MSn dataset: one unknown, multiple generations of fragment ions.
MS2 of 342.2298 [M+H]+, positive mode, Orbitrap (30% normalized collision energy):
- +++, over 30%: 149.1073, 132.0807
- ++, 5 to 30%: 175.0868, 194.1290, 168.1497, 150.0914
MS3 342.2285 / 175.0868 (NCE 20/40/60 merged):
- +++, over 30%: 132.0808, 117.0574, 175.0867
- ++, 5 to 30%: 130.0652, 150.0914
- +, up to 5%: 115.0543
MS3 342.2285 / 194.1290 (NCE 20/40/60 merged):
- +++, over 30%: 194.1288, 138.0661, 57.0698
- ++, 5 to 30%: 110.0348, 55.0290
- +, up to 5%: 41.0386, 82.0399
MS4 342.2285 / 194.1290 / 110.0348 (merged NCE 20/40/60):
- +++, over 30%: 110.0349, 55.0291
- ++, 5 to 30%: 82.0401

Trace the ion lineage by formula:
C19H28N5O+, minus C9H17N3 gives C10H11N2O+
C19H28N5O+, minus C9H12N2 gives C10H16N3O+
1. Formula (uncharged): C19H27N5O
2. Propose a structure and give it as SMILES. CCc1c(NC(=O)NC2CCCc3cccnc32)cnn1CC(C)C
3. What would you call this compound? 3-[5-ethyl-1-(2-methylpropyl)-1H-pyrazol-4-yl]-1-[(8S)-5,6,7,8-tetrahydroquinolin-8-yl]urea
